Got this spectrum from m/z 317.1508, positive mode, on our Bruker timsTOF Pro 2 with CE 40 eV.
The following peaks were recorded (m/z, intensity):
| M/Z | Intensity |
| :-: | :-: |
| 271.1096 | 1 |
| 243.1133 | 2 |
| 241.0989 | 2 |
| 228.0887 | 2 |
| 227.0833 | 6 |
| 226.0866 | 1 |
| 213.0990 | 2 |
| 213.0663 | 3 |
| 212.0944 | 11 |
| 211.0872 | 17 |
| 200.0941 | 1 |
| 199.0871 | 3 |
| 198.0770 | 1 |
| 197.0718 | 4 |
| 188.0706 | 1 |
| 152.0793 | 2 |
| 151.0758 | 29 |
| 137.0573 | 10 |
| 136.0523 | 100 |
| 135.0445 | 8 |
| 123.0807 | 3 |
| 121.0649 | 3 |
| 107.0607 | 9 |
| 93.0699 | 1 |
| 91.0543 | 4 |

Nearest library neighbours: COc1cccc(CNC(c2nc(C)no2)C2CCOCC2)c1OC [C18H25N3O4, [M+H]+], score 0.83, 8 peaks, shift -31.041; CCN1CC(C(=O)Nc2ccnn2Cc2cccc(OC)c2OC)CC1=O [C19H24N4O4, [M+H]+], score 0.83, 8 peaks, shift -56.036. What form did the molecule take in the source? [M+H]+. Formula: C17H20N2O4. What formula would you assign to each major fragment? 212.0944 C13H12N2O+, 211.0872 C13H11N2O+, 151.0758 C9H11O2+, 136.0523 C8H8O2+, 107.0607 C6H7N2+. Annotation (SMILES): CCOC(=O)c1ccc(NCc2cccc(OC)c2OC)cn1. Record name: ethyl 5-{[(2,3-dimethoxyphenyl)methyl]amino}pyridine-2-carboxylate.
